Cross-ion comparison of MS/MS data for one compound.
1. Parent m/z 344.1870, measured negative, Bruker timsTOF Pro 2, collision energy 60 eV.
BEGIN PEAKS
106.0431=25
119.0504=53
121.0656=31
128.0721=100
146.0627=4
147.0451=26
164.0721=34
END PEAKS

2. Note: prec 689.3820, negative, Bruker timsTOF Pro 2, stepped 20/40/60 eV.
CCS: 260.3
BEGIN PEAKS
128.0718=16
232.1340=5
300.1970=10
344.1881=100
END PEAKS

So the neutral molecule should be 345.1943 from 344.1870 as [M-H]-; 345.1946 from 689.3820 as [2M-H]-.
Formula: C20H27NO4
Fragments: from the [M-H]- precursor, 164.0721 C9H10NO2-, 147.0451 C9H7O2-, 128.0721 C6H10NO2-, 121.0656 C8H9O-, 119.0504 C8H7O-
Smiles: C1CCCC1Oc1cccc(CCC(=O)N2CCC(C)(C(=O)O)C2)c1
Name: 1-{3-[3-(cyclopentyloxy)phenyl]propanoyl}-3-methylpyrrolidine-3-carboxylic acid
